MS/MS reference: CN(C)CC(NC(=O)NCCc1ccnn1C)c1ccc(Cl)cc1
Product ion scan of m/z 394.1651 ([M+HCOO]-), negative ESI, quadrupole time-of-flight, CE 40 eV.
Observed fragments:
111.0013:39 152.0270:100 240.0910:10
